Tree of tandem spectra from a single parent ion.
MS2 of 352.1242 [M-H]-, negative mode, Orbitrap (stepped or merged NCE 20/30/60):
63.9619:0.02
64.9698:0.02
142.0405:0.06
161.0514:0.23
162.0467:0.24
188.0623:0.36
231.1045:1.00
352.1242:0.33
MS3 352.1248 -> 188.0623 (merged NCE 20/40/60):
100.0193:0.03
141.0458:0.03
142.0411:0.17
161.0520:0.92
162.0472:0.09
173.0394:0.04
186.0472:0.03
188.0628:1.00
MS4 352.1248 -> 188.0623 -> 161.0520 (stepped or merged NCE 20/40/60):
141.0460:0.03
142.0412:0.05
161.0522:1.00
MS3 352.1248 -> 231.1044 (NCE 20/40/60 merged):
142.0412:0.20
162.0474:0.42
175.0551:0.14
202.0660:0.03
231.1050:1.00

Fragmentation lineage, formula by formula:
C15H19FN5O2S- -(C3H7NO2S)-> C12H12FN4-
Formula	C15H20FN5O2S
Smiles	CC(C)NS(=O)(=O)N1CCN(c2ncnc3c(F)cccc23)CC1
